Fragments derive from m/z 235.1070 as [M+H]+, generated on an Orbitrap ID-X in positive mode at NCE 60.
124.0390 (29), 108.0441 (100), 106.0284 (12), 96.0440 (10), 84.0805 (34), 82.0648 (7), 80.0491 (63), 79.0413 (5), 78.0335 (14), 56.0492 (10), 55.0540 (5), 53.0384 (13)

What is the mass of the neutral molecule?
234.1004
Candidate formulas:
C7H15ClN6O (+0.6 ppm), C10H16F2N2S (-2.1 ppm), C7H14F4N2O2 (+2.5 ppm), C12H14N2O3 (-3.1 ppm); 6 CHNOPSFCl formulas within 5 ppm
Best-fit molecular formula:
C12H14N2O3
Formula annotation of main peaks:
124.0390 C6H6NO2+; 108.0441 C6H6NO+; 106.0284 C6H4NO+; 84.0805 C5H10N+; 80.0491 C5H6N+; 78.0335 C5H4N+; 56.0492 C3H6N+; 53.0384 C4H5+
What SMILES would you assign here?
O=C(O)C1CCCCN1C(=O)c1cccnc1
